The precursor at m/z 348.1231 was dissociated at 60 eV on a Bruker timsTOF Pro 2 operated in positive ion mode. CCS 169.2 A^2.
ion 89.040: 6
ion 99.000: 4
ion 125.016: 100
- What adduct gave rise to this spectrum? [M+H]+
- Monoisotopic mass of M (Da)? 347.1149
- Which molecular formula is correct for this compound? C16H18ClN5O2
- Hallmark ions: 125.016 = chlorobenzyl
- Number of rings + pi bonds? 10
- Which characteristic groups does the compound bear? amide; lactam; benzene ring; piperazine; aryl chloride
- 2D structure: O=C(CCn1cncn1)N1CCN(Cc2ccc(Cl)cc2)C(=O)C1
